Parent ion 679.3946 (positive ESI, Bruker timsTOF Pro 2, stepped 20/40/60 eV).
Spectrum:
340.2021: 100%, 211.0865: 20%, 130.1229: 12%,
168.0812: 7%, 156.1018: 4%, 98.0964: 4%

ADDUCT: [2M+H]+
FORMULA: C20H25N3O2
SMILES: COCC1CCCN(C(=O)NCc2ccc(-c3cccnc3)cc2)C1
NAME: 3-(methoxymethyl)-N-{[4-(pyridin-3-yl)phenyl]methyl}piperidine-1-carboxamide
